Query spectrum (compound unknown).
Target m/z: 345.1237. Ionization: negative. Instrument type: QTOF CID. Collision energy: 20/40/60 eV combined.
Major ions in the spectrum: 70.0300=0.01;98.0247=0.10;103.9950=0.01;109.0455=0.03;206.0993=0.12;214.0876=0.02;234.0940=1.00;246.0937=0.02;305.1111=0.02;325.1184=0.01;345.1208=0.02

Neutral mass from [M-H]-: 345.1237 + 1.0073 = 346.1310 Da.
Candidate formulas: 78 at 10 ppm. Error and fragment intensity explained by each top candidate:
C11H16F2N8O3 -1.1 ppm, 99%
C16H18F4N2O2 +1.5 ppm, 99%
C12H20FN6O3P -2.5 ppm, 99%
Fragment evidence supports C16H18F4N2O2 and C11H16F2N8O3 equally; accepted formula C16H18F4N2O2 at +1.5 ppm with RDBE 7.
Fragment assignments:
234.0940 C13H13FNO2-, loss of C3H4F3N
109.0455 C7H6F-, loss of C9H11F3N2O2
98.0247 C4H4NO2-, loss of C12H13F4N
Portions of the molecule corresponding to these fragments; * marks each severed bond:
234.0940 *C(=O)CC(*)C(=O)NCCCc1cccc(F)c1
109.0455 *Cc1cccc(F)c1
Assigned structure O=C(NCCCc1cccc(F)c1)C1CC(=O)N(CC(F)(F)F)C1; molecular formula C16H18F4N2O2.
A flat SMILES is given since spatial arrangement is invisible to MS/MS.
